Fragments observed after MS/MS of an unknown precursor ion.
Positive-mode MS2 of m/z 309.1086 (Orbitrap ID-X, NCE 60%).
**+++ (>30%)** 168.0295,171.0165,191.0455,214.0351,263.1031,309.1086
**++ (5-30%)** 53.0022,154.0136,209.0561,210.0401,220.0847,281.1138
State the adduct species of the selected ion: [M+H]+. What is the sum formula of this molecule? C14H16N2O6. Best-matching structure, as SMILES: COc1c2n(cc(C(=O)O)c1=O)CC1OCCC(C)N1C2=O.
